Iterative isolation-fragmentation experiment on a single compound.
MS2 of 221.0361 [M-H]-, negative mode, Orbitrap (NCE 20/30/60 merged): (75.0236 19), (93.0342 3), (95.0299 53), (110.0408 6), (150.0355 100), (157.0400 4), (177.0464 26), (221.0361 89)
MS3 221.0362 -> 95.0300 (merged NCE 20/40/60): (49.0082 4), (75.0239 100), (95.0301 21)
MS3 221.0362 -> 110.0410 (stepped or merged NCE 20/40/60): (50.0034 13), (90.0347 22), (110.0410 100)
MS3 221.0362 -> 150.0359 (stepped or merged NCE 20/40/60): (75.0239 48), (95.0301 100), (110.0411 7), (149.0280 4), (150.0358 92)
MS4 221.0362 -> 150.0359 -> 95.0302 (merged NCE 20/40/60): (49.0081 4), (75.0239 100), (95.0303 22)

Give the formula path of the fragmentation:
C10H6FN2O3- -(C4H2N2O3)-> C6H4F-
Question: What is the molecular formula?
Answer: C10H7FN2O3
Question: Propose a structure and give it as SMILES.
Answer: O=C(O)c1nn(-c2ccccc2F)cc1O
